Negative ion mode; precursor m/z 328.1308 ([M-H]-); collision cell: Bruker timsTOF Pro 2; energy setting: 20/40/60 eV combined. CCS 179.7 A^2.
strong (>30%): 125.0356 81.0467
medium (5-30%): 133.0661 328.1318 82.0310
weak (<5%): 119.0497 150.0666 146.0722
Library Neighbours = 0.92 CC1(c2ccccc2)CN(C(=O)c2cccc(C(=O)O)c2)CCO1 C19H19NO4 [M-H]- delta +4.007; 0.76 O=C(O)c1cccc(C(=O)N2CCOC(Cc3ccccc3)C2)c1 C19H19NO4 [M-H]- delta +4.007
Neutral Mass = 329.1376
Formula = C17H19N3O4
Fragments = 133.0661 C9H9O-; 125.0356 C5H5N2O2-; 82.0310 C4H4NO-; 81.0467 C4H5N2-
Smiles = Cn1ncc(C(=O)O)c1C(=O)N1CCOC(C)(c2ccccc2)C1
